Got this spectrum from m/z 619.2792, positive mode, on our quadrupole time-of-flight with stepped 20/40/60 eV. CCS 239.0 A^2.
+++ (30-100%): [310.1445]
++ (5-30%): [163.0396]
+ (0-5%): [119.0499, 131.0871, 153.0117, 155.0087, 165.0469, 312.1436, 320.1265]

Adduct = [2M+H]+
Formula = C19H19NO3
Groups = carboxylic acid, amide, benzene ring
Smiles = CC1Cc2ccccc2CN1C(=O)c1cccc(CC(=O)O)c1
Name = 2-[3-(3-methyl-1,2,3,4-tetrahydroisoquinoline-2-carbonyl)phenyl]acetic acid
